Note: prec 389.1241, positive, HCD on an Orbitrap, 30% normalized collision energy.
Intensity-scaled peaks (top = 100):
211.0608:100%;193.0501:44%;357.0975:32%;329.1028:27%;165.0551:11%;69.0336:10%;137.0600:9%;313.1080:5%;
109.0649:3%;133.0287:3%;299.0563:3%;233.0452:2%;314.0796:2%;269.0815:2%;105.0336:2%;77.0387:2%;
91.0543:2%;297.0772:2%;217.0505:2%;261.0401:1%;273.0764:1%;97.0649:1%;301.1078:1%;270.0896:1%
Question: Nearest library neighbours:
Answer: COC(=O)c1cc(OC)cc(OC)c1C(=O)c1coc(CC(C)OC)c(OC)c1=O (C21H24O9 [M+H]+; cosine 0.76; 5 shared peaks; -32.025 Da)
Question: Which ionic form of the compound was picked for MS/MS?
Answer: [M+H]+
Question: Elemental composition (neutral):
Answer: C20H20O8
Question: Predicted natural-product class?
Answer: Polyketides; Cyclic polyketides
Question: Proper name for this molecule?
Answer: 3-O-methylfunicone
Question: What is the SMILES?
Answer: COc1c(C=CC)occ(C(=O)c2c(OC)cc(OC)cc2C(=O)OC)c1=O
